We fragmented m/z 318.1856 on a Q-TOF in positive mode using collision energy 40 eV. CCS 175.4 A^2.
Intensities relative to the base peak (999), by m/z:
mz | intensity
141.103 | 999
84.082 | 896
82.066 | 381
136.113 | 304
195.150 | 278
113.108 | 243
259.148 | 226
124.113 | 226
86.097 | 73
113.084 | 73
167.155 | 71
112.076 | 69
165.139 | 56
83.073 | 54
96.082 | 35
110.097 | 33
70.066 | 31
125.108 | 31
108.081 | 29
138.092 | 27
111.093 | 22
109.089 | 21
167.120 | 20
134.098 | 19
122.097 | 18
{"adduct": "[M+H]+", "precursor_ion": "C14H28N3O3S+", "formula": "C14H27N3O3S", "smiles": "CCS(=O)(=O)N(C)C1CCN(C2CCCN(C)C2=O)CC1"}
